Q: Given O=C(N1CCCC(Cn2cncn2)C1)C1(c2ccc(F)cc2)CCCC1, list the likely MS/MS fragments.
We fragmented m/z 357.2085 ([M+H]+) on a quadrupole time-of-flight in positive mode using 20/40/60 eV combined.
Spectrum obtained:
abundant (> 30 %)	109.046 163.093 357.208
less abundant (5–30 %)	167.130
low abundance (≤ 5 %)	83.030 98.097 288.176
